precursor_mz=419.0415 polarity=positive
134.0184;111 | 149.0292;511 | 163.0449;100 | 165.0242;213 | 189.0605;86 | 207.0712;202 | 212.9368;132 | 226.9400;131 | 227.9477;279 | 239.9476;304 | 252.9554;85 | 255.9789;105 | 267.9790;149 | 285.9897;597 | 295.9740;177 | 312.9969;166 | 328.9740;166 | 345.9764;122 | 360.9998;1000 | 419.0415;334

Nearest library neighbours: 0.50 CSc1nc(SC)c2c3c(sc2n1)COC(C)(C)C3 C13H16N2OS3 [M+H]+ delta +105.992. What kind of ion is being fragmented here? [M+H]+. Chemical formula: C19H19BrN2O2S. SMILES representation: c1cccc(OC)c1N=c1scc(-c2ccc(Br)cc2)n1CCCO. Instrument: Orbitrap ID-X. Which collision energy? 45% (normalized).
